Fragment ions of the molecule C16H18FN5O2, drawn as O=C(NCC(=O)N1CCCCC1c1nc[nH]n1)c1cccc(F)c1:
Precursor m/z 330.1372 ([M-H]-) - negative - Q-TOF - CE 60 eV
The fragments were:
#Ion m/z	Height
151.099	1.000
149.083	0.053
134.071	0.079
134.041	0.131
122.071	0.028
121.062	0.027
118.040	0.068
114.034	0.097
107.048	0.266
99.019	0.089
95.030	0.169
94.041	0.055
82.041	0.031
81.032	0.072
75.023	0.103
68.024	0.068
CCS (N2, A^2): 175.0
